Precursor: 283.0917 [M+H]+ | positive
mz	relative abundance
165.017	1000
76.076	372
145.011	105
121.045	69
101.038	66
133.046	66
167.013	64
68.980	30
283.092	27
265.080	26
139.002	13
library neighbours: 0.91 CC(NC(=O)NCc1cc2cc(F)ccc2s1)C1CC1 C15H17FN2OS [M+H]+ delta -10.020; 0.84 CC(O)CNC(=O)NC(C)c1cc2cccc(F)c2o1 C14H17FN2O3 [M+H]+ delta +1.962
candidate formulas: C7H14F4N2O5 (+1.9 ppm), C13H15FN2O2S (+2.1 ppm), C12H17ClF2O3 (+3.5 ppm), C15H13F3O2 (-8.3 ppm), C10H19FN2O2S2 (-9.8 ppm); 35 CHNOPSFCl formulas within 10 ppm
formula: C13H15FN2O2S
precursor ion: C13H16FN2O2S+
fragments: 165.017 C9H6FS+, 145.011 C9H5S+, 76.076 C3H10NO+
smiles: CC(O)CNC(=O)NCc1cc2cc(F)ccc2s1
instrument: Bruker timsTOF Pro 2
collision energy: stepped 20/40/60 eV
ccs: 163.6
